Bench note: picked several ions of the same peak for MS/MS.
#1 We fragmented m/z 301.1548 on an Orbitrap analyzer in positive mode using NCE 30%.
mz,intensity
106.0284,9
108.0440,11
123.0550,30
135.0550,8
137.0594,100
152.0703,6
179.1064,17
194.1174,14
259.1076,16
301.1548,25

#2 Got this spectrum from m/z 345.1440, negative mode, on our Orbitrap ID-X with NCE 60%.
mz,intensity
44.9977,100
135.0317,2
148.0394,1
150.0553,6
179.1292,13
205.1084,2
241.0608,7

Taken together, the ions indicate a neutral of 300.1475 from 301.1548 as [M+H]+; 300.1458 from 345.1440 as [M+HCOO]-.
Formula: C17H20N2O3
Fragments: from the [M+HCOO]- precursor, 241.0608 C13H9N2O3-; 150.0553 C8H8NO2-
Smiles: CCCOc1ccc(CNC(=O)c2cccnc2)cc1OC
